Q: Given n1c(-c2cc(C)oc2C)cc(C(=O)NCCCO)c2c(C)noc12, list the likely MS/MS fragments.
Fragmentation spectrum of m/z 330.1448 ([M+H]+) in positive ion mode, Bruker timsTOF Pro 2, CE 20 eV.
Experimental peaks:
INTENSE (over 30%):
330.1457 [C17H20N3O4+] 299.1034 [C16H15N2O4+] 272.1042 [C14H14N3O3+] 271.0717
MODERATE (5 to 30%):
312.1345 [C17H18N3O3+]
FAINT (up to 5%):
284.1056 [C15H14N3O3+] 213.0659 [C12H9N2O2+] 257.0920 [C14H13N2O3+]
